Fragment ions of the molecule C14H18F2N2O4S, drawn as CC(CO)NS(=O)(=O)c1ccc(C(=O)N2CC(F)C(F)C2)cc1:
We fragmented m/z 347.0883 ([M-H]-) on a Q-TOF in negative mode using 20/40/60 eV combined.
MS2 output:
<peaks>
[93.0333, 62]
[186.0559, 243]
[210.0740, 230]
[225.0817, 65]
[226.0679, 586]
[289.0464, 106]
[327.0766, 59]
[347.0882, 999]
</peaks>
CCS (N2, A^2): 179.3
